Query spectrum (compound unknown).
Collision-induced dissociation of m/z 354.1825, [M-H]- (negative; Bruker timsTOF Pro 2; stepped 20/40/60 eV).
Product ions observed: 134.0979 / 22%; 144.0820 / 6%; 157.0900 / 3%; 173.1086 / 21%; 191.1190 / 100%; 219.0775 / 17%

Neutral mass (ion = [M-H]-): 354.1825 + 1.0073 = 355.1898 Da.
Of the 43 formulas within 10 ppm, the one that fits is C20H25N3O3 (+0.5 ppm, RDBE 10).
Main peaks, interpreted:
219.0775 C11H11N2O3-, loss of C9H13N
191.1190 C11H15N2O-, loss of C9H9NO2
173.1086 C11H13N2-, loss of C9H11NO3
157.0900 C11H11N-, loss of C9H13N2O3
144.0820 C10H10N-, loss of C10H14N2O3
134.0979 C9H12N-, loss of C11H12N2O3
Annotation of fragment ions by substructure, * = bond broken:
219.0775 *C(=O)CNC(=O)NCc1cccc(OC)c1
191.1190 *NCC(=O)Nc1c(C)cc(C)cc1C
134.0979 *Nc1c(C)cc(C)cc1C
Note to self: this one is COc1cccc(CNC(=O)NCC(=O)Nc2c(C)cc(C)cc2C)c1, C20H25N3O3.
